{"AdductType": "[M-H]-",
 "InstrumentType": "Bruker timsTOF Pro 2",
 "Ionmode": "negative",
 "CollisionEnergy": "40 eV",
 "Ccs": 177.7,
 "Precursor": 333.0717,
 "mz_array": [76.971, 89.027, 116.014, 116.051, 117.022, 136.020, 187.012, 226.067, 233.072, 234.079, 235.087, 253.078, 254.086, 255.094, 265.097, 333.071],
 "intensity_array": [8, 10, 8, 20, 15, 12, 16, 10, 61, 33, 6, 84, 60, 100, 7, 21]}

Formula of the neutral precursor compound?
C16H15FN2O3S
Can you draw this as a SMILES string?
CS(=O)(=O)Nc1cc(C(=O)N2CCc3ccccc32)ccc1F
Any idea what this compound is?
N-[5-(2,3-dihydro-1H-indole-1-carbonyl)-2-fluorophenyl]methanesulfonamide
